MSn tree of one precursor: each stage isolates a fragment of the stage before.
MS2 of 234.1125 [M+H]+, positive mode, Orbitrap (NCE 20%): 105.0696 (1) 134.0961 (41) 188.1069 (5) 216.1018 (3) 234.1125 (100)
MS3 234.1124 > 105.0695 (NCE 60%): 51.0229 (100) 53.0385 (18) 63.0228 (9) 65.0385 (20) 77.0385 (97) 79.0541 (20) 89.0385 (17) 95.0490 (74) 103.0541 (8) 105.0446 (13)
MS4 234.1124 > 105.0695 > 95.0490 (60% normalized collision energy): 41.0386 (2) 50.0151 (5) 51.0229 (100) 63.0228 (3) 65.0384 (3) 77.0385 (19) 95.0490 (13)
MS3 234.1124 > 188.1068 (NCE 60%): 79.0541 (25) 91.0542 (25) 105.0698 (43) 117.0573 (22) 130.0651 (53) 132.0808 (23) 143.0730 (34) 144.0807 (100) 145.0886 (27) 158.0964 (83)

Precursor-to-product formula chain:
C13H16NO3+ -(C5H7NO3)-> C8H9+
C13H16NO3+ -(CH2O2)-> C12H14NO+
{"formula": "C13H15NO3", "smiles": "Cc1cccc(N2CC(C(=O)O)CC2=O)c1C"}
